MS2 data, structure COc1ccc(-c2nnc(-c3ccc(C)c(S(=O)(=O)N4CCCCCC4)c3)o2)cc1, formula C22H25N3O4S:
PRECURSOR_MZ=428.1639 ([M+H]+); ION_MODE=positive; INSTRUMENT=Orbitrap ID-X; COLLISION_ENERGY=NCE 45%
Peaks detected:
98.096:65[C6H12N+] 135.043:100 265.097:28[C16H13N2O2+] 266.105:28[C16H14N2O2+] 286.053:38 329.059:24[C16H13N2O4S+] 385.158:44 428.164:50[C22H26N3O4S+]
